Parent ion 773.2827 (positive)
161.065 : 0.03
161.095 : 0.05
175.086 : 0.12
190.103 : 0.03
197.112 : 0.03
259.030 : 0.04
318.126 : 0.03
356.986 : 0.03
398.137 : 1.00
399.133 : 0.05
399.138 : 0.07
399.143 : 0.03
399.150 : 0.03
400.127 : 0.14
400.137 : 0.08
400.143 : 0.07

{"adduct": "[2M+Na]+", "neutral_mass": "375.1462", "formula": "C18H22ClN5O2", "groups": "amide, secondary amine, benzene ring, pyrrolidine, aryl chloride", "smiles": "Cc1c(C(=O)NC2CCCOc3c(Cl)cccc32)nnn1C1CCNC1", "instrument": "Bruker timsTOF Pro 2", "collision_energy": "60 eV", "ccs": "264.3"}
